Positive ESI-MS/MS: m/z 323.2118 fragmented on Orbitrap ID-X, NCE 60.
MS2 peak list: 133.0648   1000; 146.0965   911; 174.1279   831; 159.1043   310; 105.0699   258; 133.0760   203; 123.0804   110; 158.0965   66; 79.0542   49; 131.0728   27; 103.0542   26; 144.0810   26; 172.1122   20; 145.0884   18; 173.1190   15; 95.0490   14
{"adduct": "[M+H]+", "formula": "C21H26N2O", "fragments": "174.1279 C12H16N+; 146.0965 C10H12N+; 133.0648 C9H9O+", "smiles": "Cc1ccc(C(=O)NCCc2ccc3c(c2)CCCN3C)cc1C"}
